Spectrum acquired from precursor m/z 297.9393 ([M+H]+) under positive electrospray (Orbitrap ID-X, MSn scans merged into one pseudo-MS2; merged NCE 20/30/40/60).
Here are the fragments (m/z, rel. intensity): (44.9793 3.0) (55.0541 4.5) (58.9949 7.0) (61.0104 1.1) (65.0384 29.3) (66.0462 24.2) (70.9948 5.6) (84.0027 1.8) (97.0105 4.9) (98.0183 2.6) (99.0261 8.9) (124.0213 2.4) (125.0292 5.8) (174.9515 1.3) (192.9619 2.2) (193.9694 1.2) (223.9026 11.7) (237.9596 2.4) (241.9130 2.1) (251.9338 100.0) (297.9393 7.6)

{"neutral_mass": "296.9320", "precursor_ion": "C7H9INO2S+", "fragments": "251.9338 C6H7INS+; 223.9026 C4H3INS+; 125.0292 C6H7NS+; 55.0541 C4H7+", "neutral_losses": "CH2O2 (formic acid (or H2O + CO)) to 251.9338", "formula": "C7H8INO2S", "rdbe": "4", "groups": "carboxylic acid, thiazole", "smiles": "CC(C)(C(=O)O)c1csc(I)n1"}
